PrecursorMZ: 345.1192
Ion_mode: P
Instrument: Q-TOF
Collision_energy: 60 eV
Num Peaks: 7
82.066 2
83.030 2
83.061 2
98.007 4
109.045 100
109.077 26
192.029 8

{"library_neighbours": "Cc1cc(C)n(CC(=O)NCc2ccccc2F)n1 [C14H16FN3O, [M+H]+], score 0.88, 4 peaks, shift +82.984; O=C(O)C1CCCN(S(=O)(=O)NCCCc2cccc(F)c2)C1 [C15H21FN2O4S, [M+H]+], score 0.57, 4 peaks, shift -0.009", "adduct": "[M+H]+", "formula": "C17H17FN4OS", "fragments": "192.029 C10H7FNS+, 109.045 C7H6F+", "rdbe": "11", "smiles": "Cn1nccc1CCNC(=O)c1cnc(Cc2ccccc2F)s1"}
